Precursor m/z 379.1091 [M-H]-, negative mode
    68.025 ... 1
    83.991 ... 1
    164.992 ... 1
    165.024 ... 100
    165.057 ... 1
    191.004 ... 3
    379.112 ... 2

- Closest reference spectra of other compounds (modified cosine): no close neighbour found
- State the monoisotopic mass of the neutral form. 380.1168
- Which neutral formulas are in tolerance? C17H16N8OS (-1.1 ppm), C21H17FN2O4 (-2.3 ppm), C15H25ClN2O5S (-2.4 ppm); 74 CHNOPSFCl formulas within 5 ppm
- Molecular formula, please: C17H16N8OS
- Which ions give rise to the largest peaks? 191.004 C7H3N4OS-, 165.024 C6H5N4S-
- Assign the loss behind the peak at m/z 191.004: C10H12N4
- What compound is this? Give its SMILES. O=C(NCc1ccccc1Cn1cncn1)Nc1cn[nH]c1-c1nccs1
- Which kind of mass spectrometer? Orbitrap ID-X
- Collision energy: NCE 30%
